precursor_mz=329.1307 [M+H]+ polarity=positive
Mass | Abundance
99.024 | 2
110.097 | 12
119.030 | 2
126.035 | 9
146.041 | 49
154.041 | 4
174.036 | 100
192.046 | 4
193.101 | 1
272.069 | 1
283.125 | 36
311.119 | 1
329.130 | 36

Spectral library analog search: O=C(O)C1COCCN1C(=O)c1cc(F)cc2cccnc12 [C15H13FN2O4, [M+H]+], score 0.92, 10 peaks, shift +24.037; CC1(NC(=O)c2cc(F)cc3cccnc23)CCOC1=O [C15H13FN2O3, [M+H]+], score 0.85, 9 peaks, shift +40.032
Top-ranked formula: C18H17FN2O3
Ion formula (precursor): C18H18FN2O3+
Compound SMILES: O=C(O)C1C2CCCC2CN1C(=O)c1cc(F)cc2cccnc12
MS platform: Bruker timsTOF Pro 2
Energy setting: stepped 20/40/60 eV
CCS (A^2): 170.3
